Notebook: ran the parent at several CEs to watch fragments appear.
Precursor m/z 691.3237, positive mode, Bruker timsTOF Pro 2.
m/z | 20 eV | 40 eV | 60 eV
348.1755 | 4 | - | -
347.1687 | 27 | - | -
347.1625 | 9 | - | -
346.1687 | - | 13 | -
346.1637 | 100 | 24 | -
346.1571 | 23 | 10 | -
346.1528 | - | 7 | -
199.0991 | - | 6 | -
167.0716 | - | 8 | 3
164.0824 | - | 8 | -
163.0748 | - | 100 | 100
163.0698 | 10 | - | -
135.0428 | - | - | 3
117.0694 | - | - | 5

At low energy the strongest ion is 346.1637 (C19H24NO5+), but at high energy 163.0748 (C10H11O2+) outgrows it.
Adduct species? [2M+H]+. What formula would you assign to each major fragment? 346.1637 C19H24NO5+, 163.0748 C10H11O2+. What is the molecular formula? C19H23NO5. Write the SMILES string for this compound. O=C(O)C12CCC(C(=O)NCc3ccc4c(c3)OCCCO4)(CC1)C2.
